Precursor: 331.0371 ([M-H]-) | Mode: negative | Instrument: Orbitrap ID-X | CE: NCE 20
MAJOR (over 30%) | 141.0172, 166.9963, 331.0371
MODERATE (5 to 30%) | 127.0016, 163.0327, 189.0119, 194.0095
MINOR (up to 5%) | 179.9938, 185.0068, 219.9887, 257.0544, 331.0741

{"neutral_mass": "332.0453", "formula": "C16H13FN2OS2", "fragments": "219.9887 C10H6NOS2-, 189.0119 C9H5N2OS-, 163.0327 C8H7N2S-, 141.0172 C7H6FS-, 127.0016 C6H4FS-", "smiles": "Cc1nc2cc(NC(=O)CSc3ccc(F)cc3)ccc2s1"}
